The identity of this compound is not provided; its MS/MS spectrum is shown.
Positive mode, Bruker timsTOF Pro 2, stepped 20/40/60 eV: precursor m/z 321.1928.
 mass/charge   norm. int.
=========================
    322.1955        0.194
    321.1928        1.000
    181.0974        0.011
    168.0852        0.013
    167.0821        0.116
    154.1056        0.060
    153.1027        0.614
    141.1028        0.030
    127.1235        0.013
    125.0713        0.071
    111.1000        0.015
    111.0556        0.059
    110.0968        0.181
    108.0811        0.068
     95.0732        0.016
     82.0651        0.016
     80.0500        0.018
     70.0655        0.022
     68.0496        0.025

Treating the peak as [M+H]+ leaves a neutral of 321.1928 - 1.0073 = 320.1855 Da.
Candidates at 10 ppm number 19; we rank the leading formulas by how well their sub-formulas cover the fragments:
C16H24N4O3 +2.1 ppm, 82%
C10H25N8O2P +5.4 ppm, 82%
C9H21FN10O2 +7.0 ppm, 82%
C9H24N10OS 0.0 ppm, 73%
C13H25FN4O4 -1.4 ppm, 73%
Tied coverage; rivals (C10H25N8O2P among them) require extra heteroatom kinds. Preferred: C16H24N4O3, +2.1 ppm, RDBE 7.
So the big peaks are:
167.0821 C8H11N2O2+, loss of C8H14N2O
153.1027 C8H13N2O+, loss of C8H12N2O2
141.1028 C7H13N2O+, loss of C9H12N2O2
125.0713 C6H9N2O+, loss of C10H16N2O2
111.0556 C5H7N2O+, loss of C11H18N2O2
110.0968 C7H12N+, loss of C9H13N3O3
108.0811 C7H10N+, loss of C9H15N3O3
Bond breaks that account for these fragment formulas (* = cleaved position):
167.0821 *C(=O)Nc1cc(C(C)(C)C)on1
153.1027 *C(=O)NC1CCN(C2CC2)C1
141.1028 *Nc1cc(C(C)(C)C)on1
111.0556 *C(=O)NC1CCN(*)C1
Result: N-(5-tert-butyl-1,2-oxazol-3-yl)-N'-(1-cyclopropylpyrrolidin-3-yl)ethanediamide | C16H24N4O3 | CC(C)(C)c1cc(NC(=O)C(=O)NC2CCN(C3CC3)C2)no1
